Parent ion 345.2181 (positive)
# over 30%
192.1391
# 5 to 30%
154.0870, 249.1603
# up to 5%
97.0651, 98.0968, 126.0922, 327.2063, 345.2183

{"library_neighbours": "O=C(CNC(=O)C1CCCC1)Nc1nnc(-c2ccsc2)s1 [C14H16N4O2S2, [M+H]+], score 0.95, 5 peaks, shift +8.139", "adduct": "[M+H]+", "formula": "C20H28N2O3", "precursor_ion": "C20H29N2O3+", "groups": "amide, benzene ring, piperidine", "name": "N-{2-oxo-2-[4-(phenoxymethyl)piperidin-1-yl]ethyl}cyclopentanecarboxamide", "smiles": "O=C(NCC(=O)N1CCC(COc2ccccc2)CC1)C1CCCC1", "instrument": "Bruker timsTOF Pro 2", "collision_energy": "20 eV", "ccs": "190.5"}
